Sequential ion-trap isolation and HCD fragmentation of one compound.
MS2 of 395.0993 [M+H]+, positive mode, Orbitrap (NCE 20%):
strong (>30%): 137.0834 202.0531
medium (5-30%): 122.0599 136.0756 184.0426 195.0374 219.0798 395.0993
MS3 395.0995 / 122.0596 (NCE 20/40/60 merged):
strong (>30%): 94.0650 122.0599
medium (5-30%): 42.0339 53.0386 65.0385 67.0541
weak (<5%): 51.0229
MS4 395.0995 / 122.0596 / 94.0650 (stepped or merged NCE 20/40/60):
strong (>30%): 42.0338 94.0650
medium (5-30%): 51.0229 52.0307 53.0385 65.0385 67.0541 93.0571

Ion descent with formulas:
C14H18F3N4O4S+, minus C7H10F3N3O3S gives C7H8NO+, minus CO gives C6H8N+
Molecular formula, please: C14H17F3N4O4S
Which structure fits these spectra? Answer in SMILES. CNC(=O)C1CCS(=O)(=O)C12CN(C(=O)c1n[nH]c(C(F)(F)F)c1C)C2
